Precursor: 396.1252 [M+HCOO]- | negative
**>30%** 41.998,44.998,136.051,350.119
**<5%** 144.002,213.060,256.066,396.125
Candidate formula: C16H19ClFN5O. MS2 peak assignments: 350.119 C16H18ClFN5O-, 136.051 C6H6N3O-, 41.998 CNO-. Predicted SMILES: Cc1cc(CNC(=O)N2CCN(c3ccc(F)cc3Cl)CC2)n[nH]1. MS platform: Orbitrap ID-X, MSn scans merged into one pseudo-MS2. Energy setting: merged NCE 15/20/40/60.
